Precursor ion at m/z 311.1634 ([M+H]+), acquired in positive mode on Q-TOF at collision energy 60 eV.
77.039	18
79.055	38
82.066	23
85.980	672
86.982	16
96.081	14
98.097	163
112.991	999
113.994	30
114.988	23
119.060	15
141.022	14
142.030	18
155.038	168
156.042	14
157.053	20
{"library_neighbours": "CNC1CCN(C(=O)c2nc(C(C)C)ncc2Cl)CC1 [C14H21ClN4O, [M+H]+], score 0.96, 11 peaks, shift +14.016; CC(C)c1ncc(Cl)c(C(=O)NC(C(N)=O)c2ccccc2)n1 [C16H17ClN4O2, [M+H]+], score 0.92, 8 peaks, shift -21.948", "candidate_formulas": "C15H23ClN4O (+0.3 ppm), C20H22O3 (-2.5 ppm), C13H28ClN2O2P (-5.1 ppm), C14H28Cl2N2O (-5.6 ppm); 32 CHNOPSFCl formulas within 10 ppm", "formula": "C15H23ClN4O", "fragments": "155.038 C7H8ClN2+; 112.991 C4H2ClN2+; 98.097 C6H12N+", "groups": "amide; secondary amine; piperidine; pyrimidine; aryl chloride", "smiles": "C1CN(C(=O)c2nc(C(C)C)ncc2Cl)CCC1CNC", "name": "({1-[5-chloro-2-(propan-2-yl)pyrimidine-4-carbonyl]piperidin-4-yl}methyl)(methyl)amine"}
